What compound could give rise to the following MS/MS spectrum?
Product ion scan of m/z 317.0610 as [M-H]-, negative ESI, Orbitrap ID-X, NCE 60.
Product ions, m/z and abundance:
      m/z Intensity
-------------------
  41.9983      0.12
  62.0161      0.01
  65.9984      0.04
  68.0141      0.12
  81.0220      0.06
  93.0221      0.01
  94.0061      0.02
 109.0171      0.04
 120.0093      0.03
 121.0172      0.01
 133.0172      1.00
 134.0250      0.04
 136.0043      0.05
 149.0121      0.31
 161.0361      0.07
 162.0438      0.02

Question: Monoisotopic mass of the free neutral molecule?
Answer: 318.0674
Question: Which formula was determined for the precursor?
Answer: C15H13N2O4S-
Question: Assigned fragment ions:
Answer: 134.0250 C7H4NO2-, 133.0172 C7H3NO2-, 41.9983 CNO-
Question: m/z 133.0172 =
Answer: C7H3NO2-
Question: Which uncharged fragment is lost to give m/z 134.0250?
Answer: C8H9NO2S
Question: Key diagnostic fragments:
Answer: 41.9983 = cyanate
Question: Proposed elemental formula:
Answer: C15H14N2O4S
Question: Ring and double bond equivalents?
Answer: 10
Question: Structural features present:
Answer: sulfonamide; benzene ring
Question: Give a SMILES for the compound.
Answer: CN(Cc1ccccc1)S(=O)(=O)c1ccc2[nH]c(=O)oc2c1
